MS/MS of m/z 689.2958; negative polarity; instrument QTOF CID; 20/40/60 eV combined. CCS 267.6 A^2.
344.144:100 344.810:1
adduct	[2M-H]-
neutral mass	345.1511
formula	C18H23N3O2S
